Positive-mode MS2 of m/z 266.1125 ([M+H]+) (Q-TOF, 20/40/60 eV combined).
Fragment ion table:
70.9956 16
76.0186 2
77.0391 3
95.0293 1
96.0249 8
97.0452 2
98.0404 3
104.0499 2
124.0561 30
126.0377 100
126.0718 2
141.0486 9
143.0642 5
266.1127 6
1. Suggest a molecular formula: C13H16FN3S
2. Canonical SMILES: c1(C(C)NCc2csc(CC)n2)cncc(F)c1
